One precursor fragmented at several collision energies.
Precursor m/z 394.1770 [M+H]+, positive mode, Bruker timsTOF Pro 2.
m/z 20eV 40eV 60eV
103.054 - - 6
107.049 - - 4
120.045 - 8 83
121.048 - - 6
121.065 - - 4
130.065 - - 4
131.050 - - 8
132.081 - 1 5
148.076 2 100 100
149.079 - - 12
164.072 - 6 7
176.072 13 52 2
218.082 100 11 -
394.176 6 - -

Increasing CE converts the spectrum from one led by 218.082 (C12H12NO3+) to one led by 148.076 (C9H10NO+).
FRAGMENTS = 218.082 C12H12NO3+, 176.072 C10H10NO2+, 148.076 C9H10NO+, 120.045 C7H6NO+
FORMULA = C22H23N3O4
SMILES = CC1Oc2ccccc2N(CCC(=O)N2CC(C(N)=O)Cc3ccccc32)C1=O
NAME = 1-[3-(2-methyl-3-oxo-3,4-dihydro-2H-1,4-benzoxazin-4-yl)propanoyl]-1,2,3,4-tetrahydroquinoline-3-carboxamide
